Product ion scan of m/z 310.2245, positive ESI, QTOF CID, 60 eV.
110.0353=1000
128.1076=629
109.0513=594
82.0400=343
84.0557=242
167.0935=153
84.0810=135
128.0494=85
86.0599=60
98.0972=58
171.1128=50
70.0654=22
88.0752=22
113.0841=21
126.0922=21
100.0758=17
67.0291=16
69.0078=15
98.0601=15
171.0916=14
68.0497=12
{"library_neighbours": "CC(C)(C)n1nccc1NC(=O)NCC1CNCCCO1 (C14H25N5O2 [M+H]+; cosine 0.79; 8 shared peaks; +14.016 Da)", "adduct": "[M+H]+", "candidate_formulas": "C12H28FN5O3 (-1.3 ppm), C15H27N5O2 (+2.4 ppm), C13H32N3O3P (-2.9 ppm); 8 CHNOPSFCl formulas within 10 ppm", "formula": "C15H27N5O2", "fragments": "128.1076 C7H14NO+; 110.0353 C4H4N3O+; 109.0513 C4H5N4+; 84.0557 C3H6N3+; 82.0400 C3H4N3+", "groups": "tertiary amine; urea; morpholine; pyrazole", "smiles": "N1(CC(C)NC(=O)Nc2ccnn2C(C)(C)C)CCOCC1"}
